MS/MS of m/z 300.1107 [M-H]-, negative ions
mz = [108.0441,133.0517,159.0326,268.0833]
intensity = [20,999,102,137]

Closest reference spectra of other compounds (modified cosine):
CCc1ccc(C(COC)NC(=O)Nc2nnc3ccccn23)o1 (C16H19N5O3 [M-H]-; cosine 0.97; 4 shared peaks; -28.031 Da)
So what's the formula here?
C14H15N5O3
What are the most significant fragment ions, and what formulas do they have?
268.0833 C13H10N5O2-; 159.0326 C7H3N4O-; 133.0517 C6H5N4-
Unsaturation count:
10
Proposed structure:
COCC(NC(=O)Nc1nnc2ccccn12)c1ccco1
MS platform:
Bruker timsTOF Pro 2
Energy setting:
stepped 20/40/60 eV
Collision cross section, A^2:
183.7
